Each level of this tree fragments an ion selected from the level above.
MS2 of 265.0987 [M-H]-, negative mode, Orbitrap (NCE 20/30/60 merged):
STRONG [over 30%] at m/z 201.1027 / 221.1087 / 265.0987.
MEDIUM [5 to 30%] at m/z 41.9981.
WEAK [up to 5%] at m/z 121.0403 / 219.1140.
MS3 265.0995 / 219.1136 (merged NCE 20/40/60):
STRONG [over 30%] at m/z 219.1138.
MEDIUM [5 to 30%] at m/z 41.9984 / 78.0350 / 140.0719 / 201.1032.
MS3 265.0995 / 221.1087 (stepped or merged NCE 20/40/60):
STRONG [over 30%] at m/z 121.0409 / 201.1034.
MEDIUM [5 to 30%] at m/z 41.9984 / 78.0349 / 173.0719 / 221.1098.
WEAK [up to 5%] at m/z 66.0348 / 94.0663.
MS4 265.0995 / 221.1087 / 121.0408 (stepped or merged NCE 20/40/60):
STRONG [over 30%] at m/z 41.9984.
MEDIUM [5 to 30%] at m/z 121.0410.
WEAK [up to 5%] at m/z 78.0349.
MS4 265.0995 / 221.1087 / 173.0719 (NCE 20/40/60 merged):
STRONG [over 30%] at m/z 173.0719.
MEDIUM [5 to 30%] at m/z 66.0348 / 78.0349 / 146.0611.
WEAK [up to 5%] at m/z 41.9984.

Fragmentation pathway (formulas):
C13H14FN2O3-, minus CO2 gives C12H14FN2O-, minus C6H9F gives C6H5N2O-
C13H14FN2O3-, minus CO2 gives C12H14FN2O-, minus C2H5F gives C10H9N2O-
{"formula": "C13H15FN2O3", "smiles": "c1(C(=O)NC2CCCCC2F)cncc(C(=O)O)c1"}
